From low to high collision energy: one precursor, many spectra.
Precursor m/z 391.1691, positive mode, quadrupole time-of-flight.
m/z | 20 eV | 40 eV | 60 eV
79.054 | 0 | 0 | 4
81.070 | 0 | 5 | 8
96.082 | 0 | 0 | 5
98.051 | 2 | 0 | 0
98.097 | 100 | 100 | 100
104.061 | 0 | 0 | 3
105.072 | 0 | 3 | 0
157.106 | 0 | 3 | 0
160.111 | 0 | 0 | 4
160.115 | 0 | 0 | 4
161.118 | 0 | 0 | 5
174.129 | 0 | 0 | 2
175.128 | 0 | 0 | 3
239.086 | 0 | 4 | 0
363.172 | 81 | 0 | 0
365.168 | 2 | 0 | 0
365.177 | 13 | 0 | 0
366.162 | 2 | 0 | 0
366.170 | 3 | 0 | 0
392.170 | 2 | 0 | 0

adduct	[M+H-CH3OH]+
fragments	363.172 C19H27N2O3S+, 98.097 C6H12N+
formula	C21H30N2O5S
smiles	COC(=O)C1(NC(=O)CCc2ccc(S(=O)(=O)N3CCCC3)cc2)CCCCC1
